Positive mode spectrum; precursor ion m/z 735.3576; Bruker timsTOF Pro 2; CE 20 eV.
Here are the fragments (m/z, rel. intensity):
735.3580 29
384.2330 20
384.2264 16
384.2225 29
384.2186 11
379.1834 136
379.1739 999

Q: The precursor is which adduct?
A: [2M+Na]+
Q: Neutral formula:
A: C19H24N4O3
Q: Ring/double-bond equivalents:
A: 10
